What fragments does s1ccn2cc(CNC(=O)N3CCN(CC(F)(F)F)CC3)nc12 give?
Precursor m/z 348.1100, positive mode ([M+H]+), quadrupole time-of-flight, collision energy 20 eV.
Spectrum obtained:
Ion at 137.0176, int. 21; Ion at 169.0956, int. 10; Ion at 180.0234, int. 100; Ion at 348.1102, int. 19
Collision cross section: 179.8
